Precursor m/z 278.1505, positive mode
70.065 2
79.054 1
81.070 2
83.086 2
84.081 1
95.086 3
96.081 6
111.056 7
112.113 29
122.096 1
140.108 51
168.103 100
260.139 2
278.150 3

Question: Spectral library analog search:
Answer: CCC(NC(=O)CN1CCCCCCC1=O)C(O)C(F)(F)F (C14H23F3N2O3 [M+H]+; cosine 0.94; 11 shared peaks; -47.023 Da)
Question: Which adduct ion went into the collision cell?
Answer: [M+H]+
Question: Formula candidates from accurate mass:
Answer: C14H19N3O3 (+2.1 ppm), C12H24NO4P (-3.9 ppm), C8H20N7O2P (+5.8 ppm); 11 CHNOPSFCl formulas within 10 ppm
Question: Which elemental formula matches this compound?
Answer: C14H19N3O3
Question: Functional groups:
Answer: amide, lactam, pyridine
Question: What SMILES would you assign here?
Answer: O=C(CN1CCCCCCC1=O)Nc1ncccc1O
Question: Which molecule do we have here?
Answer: N-(3-hydroxypyridin-2-yl)-2-(2-oxoazocan-1-yl)acetamide
Question: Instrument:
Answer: Bruker timsTOF Pro 2
Question: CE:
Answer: 20/40/60 eV combined
Question: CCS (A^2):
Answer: 162.1
